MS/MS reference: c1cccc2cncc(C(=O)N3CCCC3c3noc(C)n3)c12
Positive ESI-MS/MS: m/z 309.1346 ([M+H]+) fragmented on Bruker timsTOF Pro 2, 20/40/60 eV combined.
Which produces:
<peaks>
128.050 : 100%
156.045 : 89%
309.135 : 27%
101.039 : 7%
77.039 : 3%
</peaks>
Ion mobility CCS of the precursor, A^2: 171.9
